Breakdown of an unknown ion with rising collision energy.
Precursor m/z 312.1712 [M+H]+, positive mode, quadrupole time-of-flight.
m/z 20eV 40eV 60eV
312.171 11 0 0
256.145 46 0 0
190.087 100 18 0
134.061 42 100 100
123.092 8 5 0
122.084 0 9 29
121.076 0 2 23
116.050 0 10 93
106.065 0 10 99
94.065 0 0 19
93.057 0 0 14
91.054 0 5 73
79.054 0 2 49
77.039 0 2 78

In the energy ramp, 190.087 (C11H12NO2+) starts as the base peak and 134.061 (C8H8NO+) ends as it.
Fragments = 256.145 C15H18N3O+; 190.087 C11H12NO2+; 134.061 C8H8NO+; 122.084 C7H10N2+; 121.076 C7H9N2+; 116.050 C8H6N+; 106.065 C7H8N+; 94.065 C6H8N+
Formula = C18H21N3O2
Smiles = CCC(=O)N(C)c1ccccc1C(=O)NCc1ccncc1C
